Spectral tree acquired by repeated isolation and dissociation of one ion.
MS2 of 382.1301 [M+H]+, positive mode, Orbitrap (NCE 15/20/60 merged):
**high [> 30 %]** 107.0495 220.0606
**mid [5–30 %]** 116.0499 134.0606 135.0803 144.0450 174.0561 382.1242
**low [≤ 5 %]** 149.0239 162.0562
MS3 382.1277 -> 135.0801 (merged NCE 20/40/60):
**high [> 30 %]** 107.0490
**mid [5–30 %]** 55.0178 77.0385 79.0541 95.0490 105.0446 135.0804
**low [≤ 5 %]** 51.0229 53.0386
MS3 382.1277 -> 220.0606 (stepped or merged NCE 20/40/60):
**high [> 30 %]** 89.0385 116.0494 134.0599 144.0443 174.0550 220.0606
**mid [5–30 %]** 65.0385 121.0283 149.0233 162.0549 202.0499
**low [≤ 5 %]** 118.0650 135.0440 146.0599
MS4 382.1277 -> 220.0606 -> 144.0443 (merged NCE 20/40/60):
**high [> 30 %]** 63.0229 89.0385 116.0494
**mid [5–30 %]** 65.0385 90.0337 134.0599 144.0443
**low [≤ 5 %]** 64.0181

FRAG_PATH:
C21H20NO6+ -(C12H9NO5)-> C9H11O+
C21H20NO6+ -(C10H10O2)-> C11H10NO4+ -(C2H4O3)-> C9H6NO+
Formula	C21H19NO6
Smiles	COc1cccc2cc(C(=O)Nc3ccc(C(=O)OC(C)C)cc3)c(=O)oc12
